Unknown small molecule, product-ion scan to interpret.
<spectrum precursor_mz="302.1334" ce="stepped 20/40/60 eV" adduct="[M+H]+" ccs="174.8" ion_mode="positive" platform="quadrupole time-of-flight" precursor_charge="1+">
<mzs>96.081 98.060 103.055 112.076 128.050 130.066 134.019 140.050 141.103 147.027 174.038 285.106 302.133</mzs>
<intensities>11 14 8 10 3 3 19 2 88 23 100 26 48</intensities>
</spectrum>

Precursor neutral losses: H3N (ammonia) to 285.106
State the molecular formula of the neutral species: C16H19N3OS
Predicted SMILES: C1CC(C(N)=O)CCN1Cc1ncc(-c2ccccc2)s1
What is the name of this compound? 1-[(5-phenyl-1,3-thiazol-2-yl)methyl]piperidine-4-carboxamide
